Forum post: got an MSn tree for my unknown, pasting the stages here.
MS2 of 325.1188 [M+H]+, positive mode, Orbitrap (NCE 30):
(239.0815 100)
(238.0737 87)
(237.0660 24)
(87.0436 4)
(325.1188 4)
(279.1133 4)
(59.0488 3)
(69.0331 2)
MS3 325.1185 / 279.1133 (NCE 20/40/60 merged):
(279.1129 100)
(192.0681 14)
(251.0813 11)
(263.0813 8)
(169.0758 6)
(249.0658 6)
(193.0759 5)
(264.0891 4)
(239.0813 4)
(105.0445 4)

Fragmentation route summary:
C18H17N2O4+, minus CH2O2 gives C17H15N2O2+
- What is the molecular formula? C18H16N2O4
- Any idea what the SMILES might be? CC(C)(Oc1cc2c(cc1-c1cncc(C#N)c1)CCO2)C(=O)O
- What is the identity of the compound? 2-{[5-(5-cyanopyridin-3-yl)-2,3-dihydro-1-benzofuran-6-yl]oxy}-2-methylpropanoic acid
